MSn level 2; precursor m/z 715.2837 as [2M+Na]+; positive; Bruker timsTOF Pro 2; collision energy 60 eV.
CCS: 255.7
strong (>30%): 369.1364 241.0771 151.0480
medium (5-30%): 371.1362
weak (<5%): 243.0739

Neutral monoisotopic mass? 346.1463
What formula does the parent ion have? C34H44N8NaO4S2+
Fragment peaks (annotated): 241.0771 C12H14N2NaS+, 151.0480 C5H8N2NaO2+
How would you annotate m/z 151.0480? C5H8N2NaO2+
What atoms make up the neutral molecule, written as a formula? C17H22N4O2S
What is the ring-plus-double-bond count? 9
functional_groups: amide, urea, benzene ring, piperidine, thiazole
Identify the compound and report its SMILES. c1(C2CCCCN2C(=O)NCCNC(C)=O)nc2ccccc2s1
Name: N-(2-{[2-(1,3-benzothiazol-2-yl)piperidine-1-carbonyl]amino}ethyl)acetamide
